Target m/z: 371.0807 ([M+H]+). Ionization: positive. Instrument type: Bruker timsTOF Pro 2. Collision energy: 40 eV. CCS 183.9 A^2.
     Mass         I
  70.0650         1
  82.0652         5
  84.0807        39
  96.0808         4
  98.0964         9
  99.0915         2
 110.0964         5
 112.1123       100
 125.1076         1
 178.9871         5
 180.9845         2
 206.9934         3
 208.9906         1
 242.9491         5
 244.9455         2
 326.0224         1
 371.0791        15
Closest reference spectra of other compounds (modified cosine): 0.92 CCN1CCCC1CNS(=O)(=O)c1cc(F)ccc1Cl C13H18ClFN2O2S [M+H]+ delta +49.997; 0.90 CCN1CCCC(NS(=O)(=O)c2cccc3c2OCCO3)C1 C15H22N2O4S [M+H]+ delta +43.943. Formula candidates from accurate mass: C14H18ClF3N2O2S (+1.2 ppm), C10H14N10O2S2 (-2.3 ppm), C24H15ClO2 (-7.1 ppm), C20H10N4O4 (+8.7 ppm), C13H20Cl2N2O6 (+9.7 ppm); 163 CHNOPSFCl formulas within 10 ppm. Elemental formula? C14H18ClF3N2O2S. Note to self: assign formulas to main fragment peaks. 242.9491 C7H3ClF3O2S+; 178.9871 C7H3ClF3+; 112.1123 C7H14N+; 110.0964 C7H12N+; 98.0964 C6H12N+; 96.0808 C6H10N+; 84.0807 C5H10N+; 82.0652 C5H8N+. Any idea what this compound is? 4-chloro-N-(1-ethylpiperidin-3-yl)-3-(trifluoromethyl)benzene-1-sulfonamide. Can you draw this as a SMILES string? FC(F)(F)c1cc(S(=O)(=O)NC2CCCN(CC)C2)ccc1Cl.
